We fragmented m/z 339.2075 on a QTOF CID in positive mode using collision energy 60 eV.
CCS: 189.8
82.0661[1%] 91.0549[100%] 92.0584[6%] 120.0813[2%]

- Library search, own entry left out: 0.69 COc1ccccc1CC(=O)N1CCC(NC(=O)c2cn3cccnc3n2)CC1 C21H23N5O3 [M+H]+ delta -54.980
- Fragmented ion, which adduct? [M+H]+
- Monoisotopic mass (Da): 338.1994
- Formulas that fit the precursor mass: C15H32Cl2N4 (-0.5 ppm), C13H28ClFN6O (+1.5 ppm), C12H28FN6O2P (+2.0 ppm), C21H26N2O2 (+2.4 ppm), C16H26F4N2O (+6.2 ppm); 30 CHNOPSFCl formulas within 10 ppm
- Based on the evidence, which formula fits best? C21H26N2O2
- Class-specific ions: 91.0549 = benzyl/tropylium
- Candidate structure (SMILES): Cc1ccc(CO)cc1NC(=O)CC1CCN(Cc2ccccc2)C1
- Name: 2-(1-benzylpyrrolidin-3-yl)-N-[5-(hydroxymethyl)-2-methylphenyl]acetamide
